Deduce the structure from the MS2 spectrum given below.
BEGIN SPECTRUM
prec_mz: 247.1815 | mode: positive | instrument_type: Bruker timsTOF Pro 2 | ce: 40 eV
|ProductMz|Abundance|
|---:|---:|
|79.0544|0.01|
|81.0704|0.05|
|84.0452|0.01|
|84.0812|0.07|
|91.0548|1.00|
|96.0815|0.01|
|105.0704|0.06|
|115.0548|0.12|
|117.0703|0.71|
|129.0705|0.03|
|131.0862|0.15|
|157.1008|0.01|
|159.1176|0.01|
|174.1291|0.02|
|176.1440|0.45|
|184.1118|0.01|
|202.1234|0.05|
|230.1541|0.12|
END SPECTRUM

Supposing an [M+H]+ ion, M works out to 247.1815 - 1.0073 = 246.1742 Da.
Searched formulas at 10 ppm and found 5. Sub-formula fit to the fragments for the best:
C12H23FN2O2 -0.5 ppm, 5%
C15H22N2O +4.1 ppm, 99%
C12H26N2OS -9.6 ppm, 5%
The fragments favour C15H22N2O (+4.1 ppm; RDBE 6).
Explaining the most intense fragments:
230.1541 C15H20NO+, loss of ammonia (H3N)
176.1440 C12H18N+, loss of C3H5NO
131.0862 C10H11+, loss of C5H12N2O
117.0703 C9H9+, loss of C6H14N2O
91.0548 C7H7+, loss of C8H16N2O; benzyl/tropylium
Here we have 3-amino-1-(2-benzylpiperidin-1-yl)propan-1-one, C15H22N2O, whose SMILES is NCCC(=O)N1CCCCC1Cc1ccccc1.
